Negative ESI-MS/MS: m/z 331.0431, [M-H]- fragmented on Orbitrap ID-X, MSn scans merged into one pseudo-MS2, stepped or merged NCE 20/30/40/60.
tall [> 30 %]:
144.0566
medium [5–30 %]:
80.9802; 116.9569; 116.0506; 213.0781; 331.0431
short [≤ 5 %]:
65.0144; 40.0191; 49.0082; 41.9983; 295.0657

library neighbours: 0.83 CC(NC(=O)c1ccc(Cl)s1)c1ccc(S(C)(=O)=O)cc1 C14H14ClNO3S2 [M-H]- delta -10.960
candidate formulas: C7H15Cl2FN8S (+0.7 ppm), C15H13ClN4OS (+1.6 ppm), C9H17FN2O6S2 (-2.5 ppm), C11H3F3N10 (+2.9 ppm), C13H4N10O2 (-4.5 ppm); 50 CHNOPSFCl formulas within 5 ppm
formula: C15H13ClN4OS
fragments: 213.0781 C11H9N4O-; 144.0566 C8H6N3-; 116.9569 C4H2ClS-; 80.9802 C4HS-; 65.0144 C3HN2-
groups: amide; pyridine; thiophene; pyrazole; aryl chloride
smiles: n1ccc(-c2ccn(CCNC(=O)c3ccc(Cl)s3)n2)cc1
